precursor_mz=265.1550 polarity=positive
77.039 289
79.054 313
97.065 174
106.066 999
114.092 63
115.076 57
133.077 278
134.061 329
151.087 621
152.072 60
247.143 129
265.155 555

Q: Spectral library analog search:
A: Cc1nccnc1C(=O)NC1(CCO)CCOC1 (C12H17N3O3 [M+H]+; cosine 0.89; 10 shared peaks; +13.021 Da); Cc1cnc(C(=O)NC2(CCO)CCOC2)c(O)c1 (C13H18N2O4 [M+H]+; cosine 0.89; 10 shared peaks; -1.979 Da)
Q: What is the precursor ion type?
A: [M+H]+
Q: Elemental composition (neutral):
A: C14H20N2O3
Q: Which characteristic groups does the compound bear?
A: amide, alcohol, pyridine
Q: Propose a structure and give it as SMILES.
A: Cc1ccc(C(=O)NC2(CCO)CCOC2)nc1C
Q: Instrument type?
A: Bruker timsTOF Pro 2
Q: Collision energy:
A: stepped 20/40/60 eV
Q: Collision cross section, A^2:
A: 161.9
